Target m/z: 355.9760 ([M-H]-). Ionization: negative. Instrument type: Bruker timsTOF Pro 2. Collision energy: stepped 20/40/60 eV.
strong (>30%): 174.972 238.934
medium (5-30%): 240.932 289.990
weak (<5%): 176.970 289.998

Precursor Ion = C11H12Cl2NO6S-
Formula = C11H13Cl2NO6S
Rdbe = 5
Groups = ester; alcohol; methoxy; sulfonamide; benzene ring; aryl chloride
Smiles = COC(=O)C(CO)NS(=O)(=O)c1ccc(OC)c(Cl)c1Cl
Name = methyl (2S)-2-(2,3-dichloro-4-methoxybenzenesulfonamido)-3-hydroxypropanoate
